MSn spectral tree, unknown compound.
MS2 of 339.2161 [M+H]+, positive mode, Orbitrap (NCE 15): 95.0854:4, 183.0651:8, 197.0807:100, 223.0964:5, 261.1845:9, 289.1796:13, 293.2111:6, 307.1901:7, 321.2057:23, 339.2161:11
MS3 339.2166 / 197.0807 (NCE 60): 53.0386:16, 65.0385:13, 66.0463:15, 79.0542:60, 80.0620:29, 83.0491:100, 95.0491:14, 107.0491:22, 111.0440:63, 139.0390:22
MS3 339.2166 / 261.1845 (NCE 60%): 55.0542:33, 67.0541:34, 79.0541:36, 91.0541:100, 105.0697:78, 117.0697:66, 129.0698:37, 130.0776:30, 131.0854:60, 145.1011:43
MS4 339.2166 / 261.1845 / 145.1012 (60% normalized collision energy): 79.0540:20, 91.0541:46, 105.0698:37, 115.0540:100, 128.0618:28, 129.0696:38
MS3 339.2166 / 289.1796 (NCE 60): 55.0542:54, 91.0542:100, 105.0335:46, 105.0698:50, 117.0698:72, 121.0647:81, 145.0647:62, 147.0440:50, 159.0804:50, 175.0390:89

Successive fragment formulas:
C19H31O5+, minus C9H18O gives C10H13O4+
C19H31O5+, minus C2H6O3 gives C17H25O2+, minus C6H12O2 gives C11H13+
C19H31O5+, minus CH6O2 gives C18H25O3+
Formula	C19H30O5
Smiles	COC1=C(OC)C(=O)C(CCCCCCCCCCO)=C(C)C1=O
Name	idebenone
